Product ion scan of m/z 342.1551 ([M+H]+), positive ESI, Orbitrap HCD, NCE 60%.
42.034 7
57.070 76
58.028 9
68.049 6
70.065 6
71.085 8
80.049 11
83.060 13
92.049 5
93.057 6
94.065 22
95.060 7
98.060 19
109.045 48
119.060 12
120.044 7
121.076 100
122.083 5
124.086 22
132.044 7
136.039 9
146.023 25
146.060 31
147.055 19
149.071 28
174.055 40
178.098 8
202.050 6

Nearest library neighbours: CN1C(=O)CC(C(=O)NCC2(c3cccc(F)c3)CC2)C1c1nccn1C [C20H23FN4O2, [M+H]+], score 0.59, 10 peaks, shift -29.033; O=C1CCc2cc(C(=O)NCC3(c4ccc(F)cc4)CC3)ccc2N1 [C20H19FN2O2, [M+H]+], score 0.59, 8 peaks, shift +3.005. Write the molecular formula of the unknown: C17H19N5O3. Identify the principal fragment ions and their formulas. 174.055 C10H8NO2+; 121.076 C7H9N2+; 57.070 C4H9+. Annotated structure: CN1C(=O)CC(C(=O)Nc2cccc(C(N)=O)c2)C1c1ccnn1C.
